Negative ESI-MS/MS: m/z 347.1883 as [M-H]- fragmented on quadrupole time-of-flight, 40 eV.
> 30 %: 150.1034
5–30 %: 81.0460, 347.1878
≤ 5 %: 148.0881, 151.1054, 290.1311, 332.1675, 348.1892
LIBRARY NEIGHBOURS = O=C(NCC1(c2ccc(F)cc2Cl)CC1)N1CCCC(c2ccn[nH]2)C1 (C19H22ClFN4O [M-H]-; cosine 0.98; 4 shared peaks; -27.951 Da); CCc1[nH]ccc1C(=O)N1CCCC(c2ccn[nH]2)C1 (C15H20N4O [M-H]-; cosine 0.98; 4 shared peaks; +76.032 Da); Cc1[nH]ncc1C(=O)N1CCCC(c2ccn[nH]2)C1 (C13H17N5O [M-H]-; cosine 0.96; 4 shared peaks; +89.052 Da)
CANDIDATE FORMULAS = C21H24N4O (+1.6 ppm), C20H28O5 (+5.5 ppm), C10H24N10O4 (-7.5 ppm); 35 CHNOPSFCl formulas within 10 ppm
FORMULA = C21H24N4O
NAME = N-[1-(naphthalen-1-yl)ethyl]-3-(piperidin-3-yl)-1H-pyrazole-4-carboxamide
SMILES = CC(NC(=O)c1c[nH]nc1C1CCCNC1)c1cccc2ccccc12
